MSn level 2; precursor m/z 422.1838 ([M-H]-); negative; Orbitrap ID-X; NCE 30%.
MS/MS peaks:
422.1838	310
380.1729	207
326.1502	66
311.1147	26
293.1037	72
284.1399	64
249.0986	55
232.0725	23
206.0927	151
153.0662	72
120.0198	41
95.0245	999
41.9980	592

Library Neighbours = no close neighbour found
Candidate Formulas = C22H25N5O4 (+1.0 ppm), C18H34Cl2F3NO2 (-1.9 ppm), C17H26ClN9O2 (+3.0 ppm); 59 CHNOPSFCl formulas within 5 ppm
Formula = C22H25N5O4
Rdbe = 13
Groups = amide, benzene ring, piperidine
Smiles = CC(=O)N1CCC(NC(=O)C2CCCCN2C(=O)c2ccc(=O)[nH]n2)c2ccccc21
